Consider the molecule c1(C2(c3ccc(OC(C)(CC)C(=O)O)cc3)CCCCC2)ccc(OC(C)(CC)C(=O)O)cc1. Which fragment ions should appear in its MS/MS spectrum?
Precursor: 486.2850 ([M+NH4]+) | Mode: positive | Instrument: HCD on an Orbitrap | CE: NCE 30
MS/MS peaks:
55.054:4 83.049:13 101.059:9 107.049:12 133.101:4 175.112:100 229.159:6 268.146:2 275.165:19 323.201:6 423.255:6
